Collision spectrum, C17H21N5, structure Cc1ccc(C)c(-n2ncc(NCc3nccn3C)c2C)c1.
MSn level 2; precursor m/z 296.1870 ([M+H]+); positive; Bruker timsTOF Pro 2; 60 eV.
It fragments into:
83.061[100](C4H7N2+) 95.061[1000](C5H7N2+) 105.070[25](C8H9+) 117.058[39] 132.081[28] 144.081[45] 157.076[63] 159.091[22]
CCS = 177.6
